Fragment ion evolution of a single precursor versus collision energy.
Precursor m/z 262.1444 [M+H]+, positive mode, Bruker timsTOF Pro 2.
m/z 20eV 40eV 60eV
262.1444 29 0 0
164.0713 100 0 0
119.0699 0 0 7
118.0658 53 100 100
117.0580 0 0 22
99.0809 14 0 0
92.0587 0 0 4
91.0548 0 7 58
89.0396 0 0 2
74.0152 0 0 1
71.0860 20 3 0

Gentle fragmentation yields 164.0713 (C9H10NO2+) as the main ion, while stronger fragmentation makes 118.0658 (C8H8N+) the main ion.
- Determine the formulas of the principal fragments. 164.0713 C9H10NO2+; 118.0658 C8H8N+; 117.0580 C8H7N+; 99.0809 C6H11O+; 91.0548 C7H7+; 71.0860 C5H11+
- Neutral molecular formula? C15H19NO3
- Compound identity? 1-(2,3-dimethylbutanoyl)-2,3-dihydro-1H-indole-3-carboxylic acid
- Structure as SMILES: CC(C)C(C)C(=O)N1CC(C(=O)O)c2ccccc21
